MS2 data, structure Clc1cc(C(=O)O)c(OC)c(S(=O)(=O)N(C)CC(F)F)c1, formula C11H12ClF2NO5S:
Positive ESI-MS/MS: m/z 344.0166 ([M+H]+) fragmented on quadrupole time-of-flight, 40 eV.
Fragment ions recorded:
- +++ 30-100%: 108.062
- ++ 5-30%: 154.990, 200.941
- + 0-5%: 98.999, 125.987, 126.995, 128.957, 129.011
Ion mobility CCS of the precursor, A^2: 163.3
